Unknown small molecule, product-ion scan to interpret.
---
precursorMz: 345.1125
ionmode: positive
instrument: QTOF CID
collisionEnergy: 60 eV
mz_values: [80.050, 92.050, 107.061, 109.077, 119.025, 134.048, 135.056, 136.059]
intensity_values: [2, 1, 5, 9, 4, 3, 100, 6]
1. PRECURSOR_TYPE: [M+H]+
2. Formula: C17H17ClN4O2
3. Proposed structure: Cc1cnccc1NC(=O)NC1CCN(c2ccc(Cl)cc2)C1=O
